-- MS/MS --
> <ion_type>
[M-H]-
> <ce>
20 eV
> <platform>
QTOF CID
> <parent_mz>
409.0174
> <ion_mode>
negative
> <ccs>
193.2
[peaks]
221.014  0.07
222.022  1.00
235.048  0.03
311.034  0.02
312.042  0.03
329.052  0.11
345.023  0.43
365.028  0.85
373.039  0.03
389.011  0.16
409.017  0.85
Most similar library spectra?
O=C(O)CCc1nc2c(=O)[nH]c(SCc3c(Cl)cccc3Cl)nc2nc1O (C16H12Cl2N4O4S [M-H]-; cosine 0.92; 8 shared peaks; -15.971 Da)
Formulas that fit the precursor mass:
C16H12ClFN4O4S (-1.2 ppm), C9H17ClF5N2O4PS (-2.1 ppm), C16H8F6O6 (+5.3 ppm), C21H9ClF2N2O3 (-5.6 ppm), C19H14ClF2O4P (-9.6 ppm); 281 CHNOPSFCl formulas within 10 ppm
Which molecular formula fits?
C16H12ClFN4O4S
Q: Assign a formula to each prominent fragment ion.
389.011 C16H10ClN4O4S-; 373.039 C16H10FN4O4S-; 365.028 C15H11ClFN4O2S-; 329.052 C15H10FN4O2S-; 221.014 C8H5N4O2S-
Compound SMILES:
OC(=O)CCc1nc2c(=O)[nH]c(SCc3c(F)cccc3Cl)nc2nc1O
